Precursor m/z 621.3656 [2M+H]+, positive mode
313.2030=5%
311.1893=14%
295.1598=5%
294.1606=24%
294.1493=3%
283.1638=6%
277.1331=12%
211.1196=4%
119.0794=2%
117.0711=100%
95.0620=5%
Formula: C18H22N4O
Fragments: 311.1893 C18H23N4O+; 294.1606 C18H20N3O+; 277.1331 C18H17N2O+; 117.0711 C9H9+; 95.0620 C5H7N2+
Groups: lactam, secondary amine, benzene ring, pyrazole
Smiles: Cn1cc(C2NC(=O)CCC2NCC=Cc2ccccc2)cn1
Instrument: Bruker timsTOF Pro 2
Collision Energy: 40 eV
Ccs: 253.2
